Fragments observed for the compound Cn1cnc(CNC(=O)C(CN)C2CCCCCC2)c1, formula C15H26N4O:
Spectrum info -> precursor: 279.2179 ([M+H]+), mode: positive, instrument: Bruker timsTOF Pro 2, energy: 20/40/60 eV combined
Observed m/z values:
      Mass        int        Ion
--------------------------------
   279.218         22 C15H27N4O+
   250.192          7 C14H24N3O+
   112.087         28   C5H10N3+
    95.061        100    C5H7N2+
    69.070          2      C5H9+
    68.049          2     C4H6N+
